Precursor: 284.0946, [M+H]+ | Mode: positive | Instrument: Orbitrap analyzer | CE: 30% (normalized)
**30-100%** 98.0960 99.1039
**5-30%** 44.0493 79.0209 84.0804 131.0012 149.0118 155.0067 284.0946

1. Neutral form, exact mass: 283.0878
2. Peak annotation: 44.0493 C2H6N+
3. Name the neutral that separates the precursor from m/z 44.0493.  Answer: C11H12O4S
4. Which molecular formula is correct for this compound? C13H17NO4S
5. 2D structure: C1CC(C)CCN1S(=O)(=O)c1ccc(C(=O)O)cc1
